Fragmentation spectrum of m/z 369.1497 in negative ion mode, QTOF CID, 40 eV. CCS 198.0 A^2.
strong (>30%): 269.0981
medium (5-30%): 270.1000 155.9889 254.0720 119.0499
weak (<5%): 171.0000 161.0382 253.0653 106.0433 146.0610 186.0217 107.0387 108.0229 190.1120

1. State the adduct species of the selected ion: [M-H]-
2. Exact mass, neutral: 370.1562
3. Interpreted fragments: 269.0981 C12H17N2O3S-; 254.0720 C11H14N2O3S-; 161.0382 C5H9N2O2S-; 155.9889 C6H4O3S-
4. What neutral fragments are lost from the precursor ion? C5H8O2 (C5H8O2 (Boc group as isobutene + CO2)) to 269.0981
5. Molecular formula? C17H26N2O5S
6. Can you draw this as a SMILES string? COc1ccc(S(=O)(=O)NC2CCN(C(=O)OC(C)(C)C)CC2)cc1
